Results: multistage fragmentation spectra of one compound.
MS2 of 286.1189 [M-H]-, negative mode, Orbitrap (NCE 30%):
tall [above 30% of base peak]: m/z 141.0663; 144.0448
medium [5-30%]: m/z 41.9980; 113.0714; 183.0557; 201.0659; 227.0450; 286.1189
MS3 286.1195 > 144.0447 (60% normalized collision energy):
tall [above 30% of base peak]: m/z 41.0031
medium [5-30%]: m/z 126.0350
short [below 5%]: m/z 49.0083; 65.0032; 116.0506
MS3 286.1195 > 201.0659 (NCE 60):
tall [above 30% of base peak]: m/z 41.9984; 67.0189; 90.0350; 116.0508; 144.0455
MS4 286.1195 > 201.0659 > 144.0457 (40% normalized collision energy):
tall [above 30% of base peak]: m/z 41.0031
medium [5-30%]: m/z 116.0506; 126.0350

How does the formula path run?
C15H16N3O3- -(C6H10N2O2)-> C9H6NO-
C15H16N3O3- -(C4H7NO)-> C11H9N2O2- -(C2H3NO)-> C9H6NO-
What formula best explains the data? C15H17N3O3
Q: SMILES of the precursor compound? c1(-c2ccco2)cc(C(=O)NCC(=O)NC(C)C)ccn1
